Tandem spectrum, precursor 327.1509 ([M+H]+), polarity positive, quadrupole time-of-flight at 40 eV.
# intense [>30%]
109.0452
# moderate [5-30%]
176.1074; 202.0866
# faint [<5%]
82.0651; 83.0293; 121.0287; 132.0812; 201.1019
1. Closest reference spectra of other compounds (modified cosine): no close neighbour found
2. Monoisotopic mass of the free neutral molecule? 326.1431
3. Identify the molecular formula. C19H19FN2O2
4. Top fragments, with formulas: 202.0866 C12H12NO2+, 176.1074 C11H14NO+, 132.0812 C9H10N+, 109.0452 C7H6F+
5. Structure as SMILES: O=C(NCc1ccccc1F)c1ccc(N2CCCCC2=O)cc1
